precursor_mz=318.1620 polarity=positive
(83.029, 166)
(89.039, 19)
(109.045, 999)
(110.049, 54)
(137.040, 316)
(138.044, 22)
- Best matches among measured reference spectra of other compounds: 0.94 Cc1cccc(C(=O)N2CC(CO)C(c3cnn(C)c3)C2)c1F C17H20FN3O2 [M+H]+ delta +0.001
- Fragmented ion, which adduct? [M+H]+
- Empirical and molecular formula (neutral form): C17H20FN3O2
- Interpreted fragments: 137.040 C8H6FO+; 109.045 C7H6F+
- Record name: 4-fluoro-2-methyl-N-[(1S,3R)-3-[(5-methyl-1,3,4-oxadiazol-2-yl)methyl]cyclopentyl]benzamide
- What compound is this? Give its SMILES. Cc1nnc(CC2CCC(NC(=O)c3ccc(F)cc3C)C2)o1
- MS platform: Bruker timsTOF Pro 2
- Collision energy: 60 eV
- Collision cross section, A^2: 173.2
